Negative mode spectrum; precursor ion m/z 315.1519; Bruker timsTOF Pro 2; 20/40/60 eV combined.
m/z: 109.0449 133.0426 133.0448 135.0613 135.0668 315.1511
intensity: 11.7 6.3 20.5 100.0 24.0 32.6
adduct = [M-H]-
formula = C18H21FN2O2
smiles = O=C(CC=Cc1cccc(F)c1)NCC1CC(=O)N(C2CC2)C1
